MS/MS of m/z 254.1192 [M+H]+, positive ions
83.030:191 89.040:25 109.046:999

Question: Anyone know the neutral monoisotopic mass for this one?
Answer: 253.1114
Question: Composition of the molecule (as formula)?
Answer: C13H16FNO3
Question: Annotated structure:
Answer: CC(Cc1ccccc1F)C(=O)NC(C)C(=O)O
Question: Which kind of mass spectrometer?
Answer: Bruker timsTOF Pro 2
Question: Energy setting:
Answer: 60 eV
Question: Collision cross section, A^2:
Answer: 152.6
